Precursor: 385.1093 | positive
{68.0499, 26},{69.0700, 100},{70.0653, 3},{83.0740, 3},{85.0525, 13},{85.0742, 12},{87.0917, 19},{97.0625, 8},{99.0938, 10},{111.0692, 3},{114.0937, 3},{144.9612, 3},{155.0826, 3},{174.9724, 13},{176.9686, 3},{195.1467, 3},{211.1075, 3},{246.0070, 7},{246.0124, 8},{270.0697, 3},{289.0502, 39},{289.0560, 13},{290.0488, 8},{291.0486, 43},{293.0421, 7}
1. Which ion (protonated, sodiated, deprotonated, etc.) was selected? [M+H]+
2. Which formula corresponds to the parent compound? C18H22Cl2N2O3
3. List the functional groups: amide; benzene ring; piperazine; aryl chloride
4. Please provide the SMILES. O=C(COc1ccc(Cl)c(Cl)c1)N1CCN(C(=O)C2CCCC2)CC1
5. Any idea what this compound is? 1-(4-cyclopentanecarbonylpiperazin-1-yl)-2-(3,4-dichlorophenoxy)ethan-1-one
6. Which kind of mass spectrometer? Bruker timsTOF Pro 2
7. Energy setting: 40 eV
8. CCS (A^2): 182.0
